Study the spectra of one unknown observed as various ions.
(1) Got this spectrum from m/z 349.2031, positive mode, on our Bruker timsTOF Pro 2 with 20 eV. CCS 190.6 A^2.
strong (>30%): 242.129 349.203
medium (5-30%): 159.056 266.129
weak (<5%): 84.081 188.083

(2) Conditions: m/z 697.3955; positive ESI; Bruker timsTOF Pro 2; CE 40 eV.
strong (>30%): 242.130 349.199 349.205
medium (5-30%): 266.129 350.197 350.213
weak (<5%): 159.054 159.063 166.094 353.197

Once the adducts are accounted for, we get 348.1958 from 349.2031 as [M+H]+; 348.1941 from 697.3955 as [2M+H]+.
MolecularFormula: C21H24N4O. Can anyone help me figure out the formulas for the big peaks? from the [M+H]+ precursor, 242.129 C14H16N3O+; 159.056 C9H7N2O+. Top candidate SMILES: Cc1ccn2cc(C(=O)N3CCC(Nc4ccccc4C)CC3)nc2c1.
